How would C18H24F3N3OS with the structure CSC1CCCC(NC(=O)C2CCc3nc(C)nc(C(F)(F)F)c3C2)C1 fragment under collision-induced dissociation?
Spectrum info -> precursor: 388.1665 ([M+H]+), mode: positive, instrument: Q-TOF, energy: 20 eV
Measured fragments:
strong (>30%): 340.1629 388.1686
medium (5-30%): 340.1565 260.0998 260.1045
weak (<5%): 342.1562 81.0710
